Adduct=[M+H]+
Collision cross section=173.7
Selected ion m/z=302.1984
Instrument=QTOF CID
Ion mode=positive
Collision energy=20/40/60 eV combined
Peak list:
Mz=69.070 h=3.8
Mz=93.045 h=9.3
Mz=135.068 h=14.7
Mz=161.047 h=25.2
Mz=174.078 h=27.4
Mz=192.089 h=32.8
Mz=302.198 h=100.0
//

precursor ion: C16H24N5O+
formula: C16H23N5O
groups: amide, pyrimidine
smiles: C1CCCC(CCN(C)C(=O)c2nc3nccc(C)n3n2)C1
